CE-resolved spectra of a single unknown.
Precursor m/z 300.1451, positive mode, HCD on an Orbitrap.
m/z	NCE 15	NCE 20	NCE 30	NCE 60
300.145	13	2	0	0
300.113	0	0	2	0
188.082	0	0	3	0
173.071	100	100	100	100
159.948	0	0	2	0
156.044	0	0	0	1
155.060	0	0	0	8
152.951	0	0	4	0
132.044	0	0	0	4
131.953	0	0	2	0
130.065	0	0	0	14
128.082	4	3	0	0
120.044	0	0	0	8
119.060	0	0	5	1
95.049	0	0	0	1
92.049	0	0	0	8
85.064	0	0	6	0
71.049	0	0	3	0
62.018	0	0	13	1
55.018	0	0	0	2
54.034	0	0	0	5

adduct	[M+H]+
formula	C15H17N5O2
name	2-{2-[4-(2-hydroxypropyl)-1H-1,2,3-triazol-1-yl]ethyl}-3,4-dihydroquinazolin-4-one
smiles	O=c1[nH]c(CCn2cc(CC(C)O)nn2)nc2ccccc12
